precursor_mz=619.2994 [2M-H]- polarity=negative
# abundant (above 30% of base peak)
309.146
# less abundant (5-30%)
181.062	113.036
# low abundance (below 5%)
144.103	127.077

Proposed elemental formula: C15H22N2O5
Ion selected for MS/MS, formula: C30H43N4O10-
SMILES: CC(C)CC(CNC(=O)C(C)NC(=O)c1ccco1)C(=O)O
Compound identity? 2-({2-[(furan-2-yl)formamido]propanamido}methyl)-4-methylpentanoic acid
Instrument: Bruker timsTOF Pro 2
Collision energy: stepped 20/40/60 eV
CCS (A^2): 240.0
